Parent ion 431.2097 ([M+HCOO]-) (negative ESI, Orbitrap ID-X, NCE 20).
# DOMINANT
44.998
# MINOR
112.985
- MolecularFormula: C24H26N4O
- Substructures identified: amide; benzene ring
- Proposed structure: O=C(C1CC1c1ccc2ccccc2c1)N1CCn2c(nnc2C2CCCC2)C1
- So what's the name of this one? 3-cyclopentyl-7-[2-(naphthalen-2-yl)cyclopropanecarbonyl]-5H,6H,7H,8H-[1,2,4]triazolo[4,3-a]pyrazine
